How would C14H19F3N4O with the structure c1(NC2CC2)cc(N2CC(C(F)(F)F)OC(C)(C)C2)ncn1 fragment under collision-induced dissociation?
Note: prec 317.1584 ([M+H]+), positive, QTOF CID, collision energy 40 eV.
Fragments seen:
317.159:100[C14H20F3N4O+] 163.098:19[C8H11N4+] 261.096:7[C10H12F3N4O+] 179.043:6 219.075:6 149.083:4 207.125:4[C10H15N4O+] 189.114:3[C10H13N4+] 217.064:3 150.090:3 107.061:3 289.127:3[C12H16F3N4O+]
CCS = 174.6
